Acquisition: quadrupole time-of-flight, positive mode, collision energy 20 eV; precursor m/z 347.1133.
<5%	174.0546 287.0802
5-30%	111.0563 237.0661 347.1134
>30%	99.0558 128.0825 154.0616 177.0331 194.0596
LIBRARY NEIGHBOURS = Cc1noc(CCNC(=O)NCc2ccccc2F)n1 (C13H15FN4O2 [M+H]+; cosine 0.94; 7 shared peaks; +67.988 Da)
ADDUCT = [M+H]+
FORMULA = C14H14F4N4O2
PRECURSOR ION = C14H15F4N4O2+
FRAGMENTS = 154.0616 C6H8N3O2+; 128.0825 C5H10N3O+; 99.0558 C4H7N2O+
GROUPS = urea, benzene ring, trifluoromethyl, aryl fluoride
SMILES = Cc1noc(CCNC(=O)NCc2ccc(F)cc2C(F)(F)F)n1
NAME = 1-{[4-fluoro-2-(trifluoromethyl)phenyl]methyl}-3-[2-(3-methyl-1,2,4-oxadiazol-5-yl)ethyl]urea
